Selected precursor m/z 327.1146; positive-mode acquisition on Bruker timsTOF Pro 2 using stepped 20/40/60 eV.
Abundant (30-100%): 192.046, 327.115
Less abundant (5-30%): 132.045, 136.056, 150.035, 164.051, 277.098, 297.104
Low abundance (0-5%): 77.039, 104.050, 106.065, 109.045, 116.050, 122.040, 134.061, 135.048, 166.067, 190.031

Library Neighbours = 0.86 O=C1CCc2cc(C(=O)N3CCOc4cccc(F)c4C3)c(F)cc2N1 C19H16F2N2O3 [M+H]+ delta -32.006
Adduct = [M+H]+
Formula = C18H15FN2O3
Diagnostic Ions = 109.045 = fluorobenzyl
Smiles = O=C1CCc2cc(C(=O)Nc3ccc4c(c3)COC4)c(F)cc2N1
Name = N-(1,3-dihydro-2-benzofuran-5-yl)-7-fluoro-2-oxo-1,2,3,4-tetrahydroquinoline-6-carboxamide
